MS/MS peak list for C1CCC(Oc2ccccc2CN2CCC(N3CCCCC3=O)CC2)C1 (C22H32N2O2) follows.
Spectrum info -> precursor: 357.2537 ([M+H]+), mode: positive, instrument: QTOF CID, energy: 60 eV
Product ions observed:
77.0392 24 C6H5+
79.0550 15 C6H7+
107.0497 100 C7H7O+
